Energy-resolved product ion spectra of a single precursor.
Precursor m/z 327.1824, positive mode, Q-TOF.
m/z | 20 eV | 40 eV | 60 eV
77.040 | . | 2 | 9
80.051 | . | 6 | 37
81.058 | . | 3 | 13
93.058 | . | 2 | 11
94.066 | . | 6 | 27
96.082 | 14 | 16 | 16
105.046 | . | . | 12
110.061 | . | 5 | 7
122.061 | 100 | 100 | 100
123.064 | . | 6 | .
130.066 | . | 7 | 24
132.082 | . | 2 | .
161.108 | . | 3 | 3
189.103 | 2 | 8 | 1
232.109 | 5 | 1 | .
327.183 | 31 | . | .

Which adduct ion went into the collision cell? [M+H]+
Annotated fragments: 130.066 C9H8N+; 122.061 C7H8NO+; 105.046 C6H5N2+; 96.082 C6H10N+; 94.066 C6H8N+; 93.058 C6H7N+; 81.058 C5H7N+; 80.051 C5H6N+
Which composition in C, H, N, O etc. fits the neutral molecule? C18H22N4O2
Identify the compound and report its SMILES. Cc1ccn(C)c1C(=O)NCC1CC(=O)N(C)C1c1ccncc1
